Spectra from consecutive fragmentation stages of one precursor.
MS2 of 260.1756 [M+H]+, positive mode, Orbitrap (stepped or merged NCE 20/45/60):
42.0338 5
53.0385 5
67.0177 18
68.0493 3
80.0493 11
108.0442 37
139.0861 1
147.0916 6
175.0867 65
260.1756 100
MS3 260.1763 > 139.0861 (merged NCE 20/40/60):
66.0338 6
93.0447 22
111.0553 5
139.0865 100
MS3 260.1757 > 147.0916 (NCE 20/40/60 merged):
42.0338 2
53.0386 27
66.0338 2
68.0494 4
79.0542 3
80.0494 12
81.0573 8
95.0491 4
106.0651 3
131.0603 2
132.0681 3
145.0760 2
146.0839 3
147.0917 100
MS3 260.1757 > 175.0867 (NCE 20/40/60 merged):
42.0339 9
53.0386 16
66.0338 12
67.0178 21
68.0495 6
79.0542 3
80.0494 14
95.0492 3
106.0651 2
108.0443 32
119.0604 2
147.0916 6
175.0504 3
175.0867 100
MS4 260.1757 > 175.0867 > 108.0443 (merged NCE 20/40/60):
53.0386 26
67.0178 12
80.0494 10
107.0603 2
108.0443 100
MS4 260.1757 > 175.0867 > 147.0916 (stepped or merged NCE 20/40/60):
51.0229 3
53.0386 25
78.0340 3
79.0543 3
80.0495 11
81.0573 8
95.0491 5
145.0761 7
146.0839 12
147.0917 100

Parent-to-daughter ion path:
C15H22N3O+ -(C6H11NO)-> C9H11N2+
C15H22N3O+ -(C5H11N)-> C10H11N2O+ -(CO)-> C9H11N2+
1. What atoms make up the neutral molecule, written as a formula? C15H21N3O
2. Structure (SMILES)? Cc1nc(C2CC2)nc(C)c1C(=O)NCC1CCC1
